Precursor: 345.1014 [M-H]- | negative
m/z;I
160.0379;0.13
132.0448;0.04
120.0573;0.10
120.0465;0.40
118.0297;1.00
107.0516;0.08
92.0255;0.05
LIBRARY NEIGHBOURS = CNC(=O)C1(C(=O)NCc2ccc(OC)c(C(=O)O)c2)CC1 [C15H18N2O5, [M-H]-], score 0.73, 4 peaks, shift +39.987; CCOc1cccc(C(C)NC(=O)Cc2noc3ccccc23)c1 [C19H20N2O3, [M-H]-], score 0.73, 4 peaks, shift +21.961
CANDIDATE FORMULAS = C18H19ClN2O3 (+0.7 ppm), C16H24ClO4P (-4.0 ppm), C17H24Cl2O3 (-4.5 ppm), C12H19F4N2O3P (+5.0 ppm); 90 CHNOPSFCl formulas within 10 ppm
FORMULA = C18H19ClN2O3
GROUPS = amide, methoxy, benzene ring, aryl chloride
SMILES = COc1ccc(CNC(=O)CNC(=O)c2ccc(C)cc2Cl)cc1
INSTRUMENT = Bruker timsTOF Pro 2
COLLISION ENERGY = 60 eV
CCS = 187.7
